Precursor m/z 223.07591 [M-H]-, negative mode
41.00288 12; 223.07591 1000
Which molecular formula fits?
C15H12O2
Propose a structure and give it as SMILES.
O=C(C=Cc1ccccc1)c1ccc(O)cc1
Structure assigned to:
4'-Hydroxychalcone
Which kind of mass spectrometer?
Orbitrap ID-X
CE:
NCE 20
